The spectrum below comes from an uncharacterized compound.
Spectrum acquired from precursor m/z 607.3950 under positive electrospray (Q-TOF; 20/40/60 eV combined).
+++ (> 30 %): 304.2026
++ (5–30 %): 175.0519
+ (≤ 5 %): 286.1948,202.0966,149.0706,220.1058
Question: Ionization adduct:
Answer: [2M+H]+
Question: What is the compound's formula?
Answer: C17H25N3O2
Question: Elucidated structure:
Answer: CCC(CC)CN(CC)C(=O)c1ccc2[nH]c(CO)nc2c1
